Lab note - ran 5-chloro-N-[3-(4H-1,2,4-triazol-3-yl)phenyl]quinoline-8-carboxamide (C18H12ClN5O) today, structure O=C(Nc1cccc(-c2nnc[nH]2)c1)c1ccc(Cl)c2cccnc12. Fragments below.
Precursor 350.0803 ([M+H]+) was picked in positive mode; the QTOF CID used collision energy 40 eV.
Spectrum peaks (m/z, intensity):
strong (over 30%): 190.0059. medium (5 to 30%): 162.0108, 332.0698. weak (up to 5%): 116.0497.
